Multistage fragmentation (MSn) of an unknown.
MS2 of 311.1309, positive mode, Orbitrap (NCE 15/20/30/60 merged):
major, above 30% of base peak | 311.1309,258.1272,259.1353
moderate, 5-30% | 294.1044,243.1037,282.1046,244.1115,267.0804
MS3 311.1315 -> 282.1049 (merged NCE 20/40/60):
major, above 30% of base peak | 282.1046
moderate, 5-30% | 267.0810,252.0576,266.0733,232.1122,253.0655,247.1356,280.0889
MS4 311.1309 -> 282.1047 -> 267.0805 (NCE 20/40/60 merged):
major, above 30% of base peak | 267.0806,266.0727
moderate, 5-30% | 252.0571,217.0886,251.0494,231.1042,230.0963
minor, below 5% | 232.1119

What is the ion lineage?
C19H20ClN2+ -(CH3N)-> C18H17ClN+ -(CH3)-> C17H14ClN+
1. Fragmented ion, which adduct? [M+H]+
2. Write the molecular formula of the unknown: C19H19ClN2
3. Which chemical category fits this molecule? Benzocycloheptapyridines
4. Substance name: Desloratadine
5. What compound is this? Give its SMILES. Clc1ccc2c(c1)CCc1cccnc1C2=C1CCNCC1
